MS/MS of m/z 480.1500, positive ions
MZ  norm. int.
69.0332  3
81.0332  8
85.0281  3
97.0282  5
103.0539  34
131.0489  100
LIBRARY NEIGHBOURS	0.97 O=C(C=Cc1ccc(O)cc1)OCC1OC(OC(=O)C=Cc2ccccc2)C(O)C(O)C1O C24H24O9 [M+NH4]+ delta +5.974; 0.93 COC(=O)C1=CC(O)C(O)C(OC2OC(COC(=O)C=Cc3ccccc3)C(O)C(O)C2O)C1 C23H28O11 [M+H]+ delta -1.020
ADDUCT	[M+NH4]+
FORMULA	C22H22O11
PRECURSOR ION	C22H26NO11+
FRAGMENTS	131.0489 C9H7O+, 103.0539 C8H7+, 97.0282 C5H5O2+, 81.0332 C5H5O+
CLASS	Tannins
GROUPS	ester; phenol; alcohol; glycoside; benzene ring
NAME	1-O-Galloyl-6-O-cinnamoylglucose
SMILES	O=C(C=Cc1ccccc1)OCC1OC(OC(=O)c2cc(O)c(O)c(O)c2)C(O)C(O)C1O
INSTRUMENT	Orbitrap ID-X
COLLISION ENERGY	NCE 60%
